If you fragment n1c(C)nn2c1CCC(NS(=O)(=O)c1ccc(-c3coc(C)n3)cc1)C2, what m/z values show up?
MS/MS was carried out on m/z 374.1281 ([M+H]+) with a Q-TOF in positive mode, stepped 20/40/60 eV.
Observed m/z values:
> 30 %	158.0610 374.1292
5–30 %	89.0392 97.0641 110.0721 124.0877 136.0878 174.0558 222.0220
≤ 5 %	78.0341 95.0611 117.0344 122.0724 134.0725 146.0612 186.0667
